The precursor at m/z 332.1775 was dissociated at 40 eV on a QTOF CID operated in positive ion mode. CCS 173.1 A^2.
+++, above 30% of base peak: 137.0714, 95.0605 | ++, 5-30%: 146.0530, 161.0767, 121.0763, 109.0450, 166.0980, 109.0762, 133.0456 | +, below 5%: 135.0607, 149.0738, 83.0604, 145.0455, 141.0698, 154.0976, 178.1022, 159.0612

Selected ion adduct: [M+H]+. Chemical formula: C18H22FN3O2. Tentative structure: Cn1nccc1CCC(=O)NCC1CCOC1c1ccc(F)cc1.
